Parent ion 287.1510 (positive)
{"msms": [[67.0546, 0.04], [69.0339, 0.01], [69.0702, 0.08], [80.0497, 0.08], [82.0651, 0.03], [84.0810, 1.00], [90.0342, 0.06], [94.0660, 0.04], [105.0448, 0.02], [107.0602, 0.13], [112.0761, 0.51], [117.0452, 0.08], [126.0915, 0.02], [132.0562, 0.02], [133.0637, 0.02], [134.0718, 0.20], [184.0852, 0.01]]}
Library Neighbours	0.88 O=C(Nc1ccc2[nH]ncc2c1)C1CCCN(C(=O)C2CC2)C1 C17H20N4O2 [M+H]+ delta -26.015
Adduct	[M+H]+
Neutral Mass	286.1430
Candidate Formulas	C8H18N10S (+0.2 ppm), C15H18N4O2 (+2.6 ppm), C14H23ClN2O2 (-3.8 ppm); 22 CHNOPSFCl formulas within 10 ppm
Formula	C15H18N4O2
Fragments	134.0718 C7H8N3+; 117.0452 C7H5N2+; 112.0761 C6H10NO+; 107.0602 C6H7N2+; 90.0342 C6H4N+; 84.0810 C5H10N+; 80.0497 C5H6N+; 69.0702 C5H9+
Diagnostic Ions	84.0810 = tetrahydropyridinium (piperidine type)
Groups	amide; benzene ring; piperidine; pyrazole
Smiles	O=C(C)N1CCCC(C(=O)Nc2ccc3c[nH]nc3c2)C1
Instrument	Bruker timsTOF Pro 2
Collision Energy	60 eV
Ccs	170.7
